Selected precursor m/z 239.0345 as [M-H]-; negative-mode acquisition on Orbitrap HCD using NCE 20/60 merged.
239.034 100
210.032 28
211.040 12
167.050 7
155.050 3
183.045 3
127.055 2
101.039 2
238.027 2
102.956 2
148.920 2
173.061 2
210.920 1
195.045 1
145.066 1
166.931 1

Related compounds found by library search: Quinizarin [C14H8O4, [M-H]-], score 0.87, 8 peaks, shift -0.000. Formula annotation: C14H8O4. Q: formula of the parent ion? C14H7O4-. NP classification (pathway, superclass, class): Polyketides / Polycyclic aromatic polyketides / Anthraquinones and anthrones. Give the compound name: Alizarin. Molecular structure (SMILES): O=C1c2ccccc2C(=O)c2c1ccc(O)c2O. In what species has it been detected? Rubia tinctorum, Morinda citrifolia, Rubia cordifolia and 11 more.
